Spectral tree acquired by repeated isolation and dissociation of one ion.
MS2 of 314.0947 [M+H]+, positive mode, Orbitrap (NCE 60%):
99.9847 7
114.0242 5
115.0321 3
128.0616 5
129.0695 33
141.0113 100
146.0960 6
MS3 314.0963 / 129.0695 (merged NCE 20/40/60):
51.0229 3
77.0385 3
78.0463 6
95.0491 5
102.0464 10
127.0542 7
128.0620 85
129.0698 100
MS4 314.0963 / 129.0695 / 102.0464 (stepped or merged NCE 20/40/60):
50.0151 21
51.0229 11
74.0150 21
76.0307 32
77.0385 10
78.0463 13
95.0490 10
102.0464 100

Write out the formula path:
C16H16N3O2S+, minus C6H7N3O2S gives C10H9+, minus C2H3 gives C8H6+
Molecular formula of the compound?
C16H15N3O2S
Resolved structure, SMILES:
Cc1cc(N2C(=O)C3CCC(c4ccccc4)N3C2=O)sn1
